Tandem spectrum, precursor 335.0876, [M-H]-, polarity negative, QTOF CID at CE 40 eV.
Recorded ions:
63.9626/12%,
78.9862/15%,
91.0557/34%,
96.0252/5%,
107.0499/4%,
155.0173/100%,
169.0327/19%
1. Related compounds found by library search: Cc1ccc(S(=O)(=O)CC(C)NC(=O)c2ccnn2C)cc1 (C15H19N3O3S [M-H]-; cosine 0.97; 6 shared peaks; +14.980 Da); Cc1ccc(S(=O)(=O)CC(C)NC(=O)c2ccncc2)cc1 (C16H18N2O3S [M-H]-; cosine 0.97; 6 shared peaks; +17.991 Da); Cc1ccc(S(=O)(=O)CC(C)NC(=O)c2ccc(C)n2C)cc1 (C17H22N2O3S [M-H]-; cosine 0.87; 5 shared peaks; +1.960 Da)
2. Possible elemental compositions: C10H16F4N2O6 (+1.3 ppm), C16H17FN2O3S (+1.4 ppm), C10H13N10O2P (-3.5 ppm), C9H18F2N2O9 (-9.4 ppm); 93 CHNOPSFCl formulas within 10 ppm
3. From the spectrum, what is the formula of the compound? C16H17FN2O3S
4. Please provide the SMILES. Cc1ccc(S(=O)(=O)CC(C)NC(=O)c2ccncc2F)cc1
5. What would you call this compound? 3-fluoro-N-[1-(4-methylbenzenesulfonyl)propan-2-yl]pyridine-4-carboxamide
